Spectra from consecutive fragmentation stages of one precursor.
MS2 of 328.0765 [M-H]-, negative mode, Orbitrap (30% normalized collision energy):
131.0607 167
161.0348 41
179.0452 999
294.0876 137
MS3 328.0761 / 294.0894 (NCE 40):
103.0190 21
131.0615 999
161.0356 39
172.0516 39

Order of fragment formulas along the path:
C16H14N3O3S-, minus H2S gives C16H12N3O3-
- Give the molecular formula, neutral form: C16H15N3O3S
- Structure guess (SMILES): Cc1cccc(NC(=S)NNC(=O)c2ccc3c(c2)OCO3)c1
- Annotated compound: 2-(1,3-benzodioxol-5-ylcarbonyl)-N-(3-methylphenyl)hydrazinecarbothioamide
